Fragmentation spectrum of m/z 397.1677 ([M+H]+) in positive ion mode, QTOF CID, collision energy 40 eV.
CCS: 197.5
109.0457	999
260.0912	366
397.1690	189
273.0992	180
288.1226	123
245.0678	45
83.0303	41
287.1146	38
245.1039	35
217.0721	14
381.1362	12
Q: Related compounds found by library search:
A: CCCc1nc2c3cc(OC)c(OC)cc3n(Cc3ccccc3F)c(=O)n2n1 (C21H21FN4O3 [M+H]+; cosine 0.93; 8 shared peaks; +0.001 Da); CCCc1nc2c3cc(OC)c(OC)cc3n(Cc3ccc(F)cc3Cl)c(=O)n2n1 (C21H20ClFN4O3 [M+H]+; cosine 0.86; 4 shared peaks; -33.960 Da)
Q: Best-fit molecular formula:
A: C21H21FN4O3
Q: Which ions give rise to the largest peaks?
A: 287.1146 C14H15N4O3+, 273.0992 C13H13N4O3+, 260.0912 C12H12N4O3+, 245.0678 C11H9N4O3+, 109.0457 C7H6F+
Q: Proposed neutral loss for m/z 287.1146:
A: C7H7F
Q: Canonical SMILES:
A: CCCc1nc2c3cc(OC)c(OC)cc3n(Cc3cccc(F)c3)c(=O)n2n1
Q: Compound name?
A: 6-[(3-fluorophenyl)methyl]-8,9-dimethoxy-2-propyl-5H,6H-[1,2,4]triazolo[1,5-c]quinazolin-5-one
